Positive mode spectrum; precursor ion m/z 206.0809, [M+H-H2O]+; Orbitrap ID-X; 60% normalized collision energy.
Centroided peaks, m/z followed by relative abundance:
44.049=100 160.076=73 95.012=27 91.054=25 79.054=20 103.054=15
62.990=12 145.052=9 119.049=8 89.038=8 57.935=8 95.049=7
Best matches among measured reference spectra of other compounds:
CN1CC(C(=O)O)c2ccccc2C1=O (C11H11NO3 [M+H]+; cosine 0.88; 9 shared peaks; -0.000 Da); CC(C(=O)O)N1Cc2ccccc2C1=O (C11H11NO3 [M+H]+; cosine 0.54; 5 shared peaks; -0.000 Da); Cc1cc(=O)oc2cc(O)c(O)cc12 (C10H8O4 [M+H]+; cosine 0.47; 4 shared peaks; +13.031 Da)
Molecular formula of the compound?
C11H13NO4
Can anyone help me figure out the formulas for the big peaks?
160.076 C10H10NO+, 145.052 C9H7NO+, 95.012 C5H3O2+, 79.054 C6H7+, 44.049 C2H6N+
What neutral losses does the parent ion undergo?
CH2O2 (formic acid (or H2O + CO)) to 160.076
Number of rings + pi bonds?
6
2D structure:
O=C(O)C1CCN(C(=O)c2ccco2)CC1
